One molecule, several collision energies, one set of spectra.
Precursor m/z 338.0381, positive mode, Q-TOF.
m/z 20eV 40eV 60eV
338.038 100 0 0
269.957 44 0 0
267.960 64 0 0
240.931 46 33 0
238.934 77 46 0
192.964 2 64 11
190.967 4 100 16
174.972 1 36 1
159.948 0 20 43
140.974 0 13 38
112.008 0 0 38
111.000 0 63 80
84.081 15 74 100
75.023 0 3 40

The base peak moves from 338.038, C13H18Cl2NO3S+, at the lowest energy to 84.081, C5H10N+, at the highest.
- What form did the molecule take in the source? [M+H]+
- Annotated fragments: 267.960 C8H8Cl2NO3S+, 238.934 C7H5Cl2O3S+, 174.972 C7H5Cl2O+, 159.948 C6H2Cl2O+, 111.000 C6H4Cl+, 84.081 C5H10N+
- Based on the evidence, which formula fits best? C13H17Cl2NO3S
- Tentative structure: COc1c(S(=O)(=O)N2CCCCC2C)ccc(Cl)c1Cl
